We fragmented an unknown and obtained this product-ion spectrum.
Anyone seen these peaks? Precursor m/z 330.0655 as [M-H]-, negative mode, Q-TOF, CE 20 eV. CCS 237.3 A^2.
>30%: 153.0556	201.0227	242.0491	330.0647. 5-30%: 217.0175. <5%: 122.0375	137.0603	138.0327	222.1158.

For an [M-H]- ion, the uncharged species has mass 330.0655 + 1.0073 = 331.0728 Da.
10 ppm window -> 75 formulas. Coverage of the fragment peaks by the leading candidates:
C11H11F2N5O5 -0.1 ppm, 100%
C13H17NO7S +0.6 ppm, 100%
C16H14ClN3O3 +1.2 ppm, 100%
Candidates C13H17NO7S and C11H11F2N5O5 share identical fragment coverage; final call C13H17NO7S (+0.6 ppm, RDBE 6).
How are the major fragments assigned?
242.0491 C10H12NO4S-, loss of C3H4O3
201.0227 C8H9O4S-, loss of C5H7NO3
137.0603 C8H9O2-, loss of C5H7NO5S
Proposed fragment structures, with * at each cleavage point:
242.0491 *CCN(*)S(=O)(=O)c1cc(OC)cc(OC)c1
201.0227 *S(=O)(=O)c1cc(OC)cc(OC)c1
137.0603 *c1cc(OC)cc(OC)c1
Confirmed: COc1cc(OC)cc(S(=O)(=O)N2CCOCC2C(=O)O)c1 (C13H17NO7S).
